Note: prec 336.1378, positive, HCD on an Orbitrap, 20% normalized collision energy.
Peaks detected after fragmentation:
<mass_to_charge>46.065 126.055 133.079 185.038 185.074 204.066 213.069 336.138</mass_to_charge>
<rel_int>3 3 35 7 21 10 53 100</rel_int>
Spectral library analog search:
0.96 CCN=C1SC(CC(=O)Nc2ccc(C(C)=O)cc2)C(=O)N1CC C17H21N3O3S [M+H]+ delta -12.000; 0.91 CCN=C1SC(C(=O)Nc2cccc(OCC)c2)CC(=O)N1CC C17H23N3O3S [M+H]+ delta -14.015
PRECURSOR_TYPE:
[M+H]+
Best-fit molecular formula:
C16H21N3O3S
Give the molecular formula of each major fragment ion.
213.069 C9H13N2O2S+; 204.066 C11H10NO3+; 185.074 C8H13N2OS+; 185.038 C7H9N2O2S+; 133.079 C5H13N2S+
What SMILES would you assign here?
CCN=C1SC(C(=O)Nc2ccccc2OC)CC(=O)N1CC
